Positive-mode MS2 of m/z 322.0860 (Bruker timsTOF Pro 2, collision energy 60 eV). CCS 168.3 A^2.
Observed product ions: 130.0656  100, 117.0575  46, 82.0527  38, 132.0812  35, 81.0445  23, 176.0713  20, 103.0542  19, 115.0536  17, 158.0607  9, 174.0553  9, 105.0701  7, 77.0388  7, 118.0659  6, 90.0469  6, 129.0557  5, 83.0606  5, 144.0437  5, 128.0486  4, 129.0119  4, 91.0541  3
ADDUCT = [M+H]+
FORMULA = C14H15N3O4S
SMILES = c1cc(C(=O)O)c2c(c1)N(S(=O)(=O)c1cnn(C)c1)CCC2
